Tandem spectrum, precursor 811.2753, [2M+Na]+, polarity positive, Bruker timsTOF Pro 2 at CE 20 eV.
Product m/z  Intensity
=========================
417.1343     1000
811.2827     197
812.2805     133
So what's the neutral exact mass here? 394.1441
State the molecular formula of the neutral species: C21H19FN4O3
Precursor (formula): C42H38F2N8NaO6+
